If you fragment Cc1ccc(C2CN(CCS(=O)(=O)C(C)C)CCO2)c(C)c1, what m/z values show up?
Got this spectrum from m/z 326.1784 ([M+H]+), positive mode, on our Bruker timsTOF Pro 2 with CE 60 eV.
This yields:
m/z	Rel. Int. %
131.0860	100
158.0968	62
145.0889	46
144.0818	37
105.0704	37
172.1125	36
91.0549	30
160.1122	26
173.1197	22
129.0702	18
116.0624	15
115.0547	14
186.1282	14
119.0859	13
133.1018	12
